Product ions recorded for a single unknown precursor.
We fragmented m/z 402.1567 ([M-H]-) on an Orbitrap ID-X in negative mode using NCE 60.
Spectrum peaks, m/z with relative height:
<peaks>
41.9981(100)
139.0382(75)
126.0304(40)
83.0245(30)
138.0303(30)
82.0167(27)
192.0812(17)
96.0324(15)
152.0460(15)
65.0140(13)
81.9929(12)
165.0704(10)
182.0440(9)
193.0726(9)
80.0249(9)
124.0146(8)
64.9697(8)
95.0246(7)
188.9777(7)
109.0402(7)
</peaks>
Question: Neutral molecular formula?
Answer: C22H21N5O3
Question: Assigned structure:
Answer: Nc1c(C(=O)N2CCN(C3c4ccccc4-c4ccccc43)CC2)[nH]c(=O)[nH]c1=O
